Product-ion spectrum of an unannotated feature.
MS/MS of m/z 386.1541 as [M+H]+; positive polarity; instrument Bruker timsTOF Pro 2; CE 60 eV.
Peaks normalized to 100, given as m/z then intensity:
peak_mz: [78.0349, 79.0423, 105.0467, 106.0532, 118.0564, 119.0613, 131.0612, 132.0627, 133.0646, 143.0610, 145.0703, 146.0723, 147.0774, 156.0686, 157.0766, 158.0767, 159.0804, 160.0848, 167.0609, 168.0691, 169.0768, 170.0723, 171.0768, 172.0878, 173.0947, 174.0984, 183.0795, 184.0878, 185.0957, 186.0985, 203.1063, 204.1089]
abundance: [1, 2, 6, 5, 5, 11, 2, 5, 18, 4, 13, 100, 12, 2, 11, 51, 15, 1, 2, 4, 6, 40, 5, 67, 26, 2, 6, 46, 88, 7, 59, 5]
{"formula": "C20H23N3O3S", "groups": "aniline nitrogen; sulfonamide; benzene ring; imidazole", "smiles": "CC(C)c1ccccc1S(=O)(=O)Nc1ccc2[nH]c(C3CCCO3)nc2c1", "name": "N-[2-(oxolan-2-yl)-1H-1,3-benzodiazol-5-yl]-2-(propan-2-yl)benzene-1-sulfonamide"}
